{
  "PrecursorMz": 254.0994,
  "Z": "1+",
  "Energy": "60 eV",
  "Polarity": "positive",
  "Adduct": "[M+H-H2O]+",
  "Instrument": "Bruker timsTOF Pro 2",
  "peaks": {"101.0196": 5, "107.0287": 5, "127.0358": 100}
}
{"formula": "C13H15F2NO3", "groups": "carboxylic acid, amide, benzene ring, aryl fluoride", "smiles": "CCC(=O)N(CCC(=O)O)Cc1cccc(F)c1F", "name": "3-{N-[(2,3-difluorophenyl)methyl]propanamido}propanoic acid"}
